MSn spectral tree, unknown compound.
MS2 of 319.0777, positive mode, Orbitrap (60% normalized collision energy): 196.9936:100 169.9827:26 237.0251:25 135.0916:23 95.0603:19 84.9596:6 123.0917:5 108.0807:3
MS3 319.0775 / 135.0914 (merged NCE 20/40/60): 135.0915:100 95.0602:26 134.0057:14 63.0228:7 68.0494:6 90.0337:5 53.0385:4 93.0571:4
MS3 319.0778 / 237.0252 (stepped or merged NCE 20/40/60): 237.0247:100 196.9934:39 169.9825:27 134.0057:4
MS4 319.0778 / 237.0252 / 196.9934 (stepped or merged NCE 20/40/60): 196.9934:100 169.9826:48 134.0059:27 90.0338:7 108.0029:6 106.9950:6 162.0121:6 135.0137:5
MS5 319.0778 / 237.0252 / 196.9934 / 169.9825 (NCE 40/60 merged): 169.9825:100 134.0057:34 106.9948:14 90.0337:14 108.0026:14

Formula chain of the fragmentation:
C15H16ClN4S+, minus C7H5ClN2S gives C8H11N2+
C15H16ClN4S+, minus C4H6N2 gives C11H10ClN2S+, minus C3H4 gives C8H6ClN2S+, minus CHN gives C7H5ClNS+
Give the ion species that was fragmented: [M+H]+. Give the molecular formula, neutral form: C15H15ClN4S. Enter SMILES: C1C(Cn2cc(C)cn2)CN1c1nc2c(Cl)cccc2s1.
